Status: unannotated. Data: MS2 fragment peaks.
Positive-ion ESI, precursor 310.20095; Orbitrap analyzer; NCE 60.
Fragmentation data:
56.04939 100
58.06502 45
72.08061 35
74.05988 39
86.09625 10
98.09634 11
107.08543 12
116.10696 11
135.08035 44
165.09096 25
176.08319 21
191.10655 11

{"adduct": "[M+H]+", "neutral_mass": "309.1940", "precursor_ion": "C17H28NO4+", "formula": "C17H27NO4", "class": "Phenol esters", "groups": "ester, alcohol, secondary amine, benzene ring", "name": "Metipranolol", "smiles": "CC(=O)Oc1c(C)cc(OCC(O)CNC(C)C)c(C)c1C"}
